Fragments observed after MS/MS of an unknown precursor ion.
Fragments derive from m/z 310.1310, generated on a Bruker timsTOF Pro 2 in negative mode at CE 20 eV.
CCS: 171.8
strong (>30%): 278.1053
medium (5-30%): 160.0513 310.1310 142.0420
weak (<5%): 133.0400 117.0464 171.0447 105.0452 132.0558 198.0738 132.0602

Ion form [M-H]-; neutral M computed as 310.1310 + 1.0073 = 311.1383.
Within 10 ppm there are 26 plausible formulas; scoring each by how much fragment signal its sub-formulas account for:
C16H17N5O2 +0.2 ppm, 99%
C13H18FN5O3 -3.5 ppm, 99%
C14H22N3O3P -5.1 ppm, 99%
C15H22ClN3O2 -5.7 ppm, 93%
Equal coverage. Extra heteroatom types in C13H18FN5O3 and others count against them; C16H17N5O2 stands (+0.2 ppm, RDBE 11).
Major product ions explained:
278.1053 C15H12N5O-, loss of methanol (CH4O)
160.0513 C8H6N3O-, loss of C8H10N2O
142.0420 C8H4N3-, loss of C8H12N2O2
133.0400 C7H5N2O-, loss of C9H11N3O
Product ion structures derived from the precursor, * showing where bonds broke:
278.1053 *C1CC(c2ncc[nH]2)N(C(=O)c2ccc(C#N)c(C)n2)C1
160.0513 *N(*)C(=O)c1ccc(C#N)c(C)n1
The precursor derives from 6-[(4R)-2-(1H-imidazol-2-yl)-4-methoxypyrrolidine-1-carbonyl]-2-methylpyridine-3-carbonitrile (C16H17N5O2), SMILES COC1CC(c2ncc[nH]2)N(C(=O)c2ccc(C#N)c(C)n2)C1.
